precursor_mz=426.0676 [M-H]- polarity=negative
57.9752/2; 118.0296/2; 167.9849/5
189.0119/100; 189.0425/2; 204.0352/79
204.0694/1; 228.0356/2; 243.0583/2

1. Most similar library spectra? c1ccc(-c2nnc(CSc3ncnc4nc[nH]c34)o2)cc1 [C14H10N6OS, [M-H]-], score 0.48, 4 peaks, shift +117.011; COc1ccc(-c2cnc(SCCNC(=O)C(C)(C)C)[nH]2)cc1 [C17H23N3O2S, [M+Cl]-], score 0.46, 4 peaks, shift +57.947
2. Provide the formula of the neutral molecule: C21H18ClN3O3S
3. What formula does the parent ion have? C21H17ClN3O3S-
4. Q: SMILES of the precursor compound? COc1ccc(-c2cn3c(CC(=O)Nc4ccc(OC)c(Cl)c4)csc3n2)cc1
5. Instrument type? Orbitrap ID-X
6. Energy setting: NCE 60
